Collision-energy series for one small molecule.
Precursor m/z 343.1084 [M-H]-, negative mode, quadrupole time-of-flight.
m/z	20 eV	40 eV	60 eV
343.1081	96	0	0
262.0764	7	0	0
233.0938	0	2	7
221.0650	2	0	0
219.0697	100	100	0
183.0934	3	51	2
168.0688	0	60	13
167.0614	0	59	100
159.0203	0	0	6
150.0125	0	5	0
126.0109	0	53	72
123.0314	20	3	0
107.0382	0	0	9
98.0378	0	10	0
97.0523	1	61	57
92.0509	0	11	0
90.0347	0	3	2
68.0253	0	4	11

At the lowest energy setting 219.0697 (C12H12ClN2-) is the base peak; at the highest, 167.0614 (C11H7N2-) is.
Q: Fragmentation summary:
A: 219.0697 C12H12ClN2-, 183.0934 C12H11N2-, 168.0688 C11H8N2-, 167.0614 C11H7N2-, 123.0314 C4H3N4O-, 97.0523 C3H5N4-, 92.0509 C6H6N-, 68.0253 C2H2N3-
Q: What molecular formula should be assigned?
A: C16H17ClN6O
Q: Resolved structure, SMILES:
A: N(Cc1nnc[nH]1)C(=O)c1cnn(-c2ccccc2Cl)c1C(C)C
